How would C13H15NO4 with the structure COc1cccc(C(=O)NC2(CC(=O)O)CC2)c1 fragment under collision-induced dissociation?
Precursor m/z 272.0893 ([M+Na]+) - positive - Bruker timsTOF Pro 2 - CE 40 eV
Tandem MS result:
<Mz>80.0504 92.0497 93.0577 107.0486 124.0749</Mz>
<y>564 439 480 999 416</y>
Ion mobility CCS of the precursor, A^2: 228.6
